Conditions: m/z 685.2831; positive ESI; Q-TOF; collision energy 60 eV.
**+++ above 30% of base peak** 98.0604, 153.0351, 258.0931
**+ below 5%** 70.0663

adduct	[2M+H]+
formula	C19H19FN2O3
precursor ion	C38H39F2N4O6+
fragments	258.0931 C15H13FNO2+, 153.0351 C8H6FO2+, 98.0604 C5H8NO+
smiles	COc1cc(C(=O)Nc2ccc(CN3CCCC3=O)cc2)ccc1F
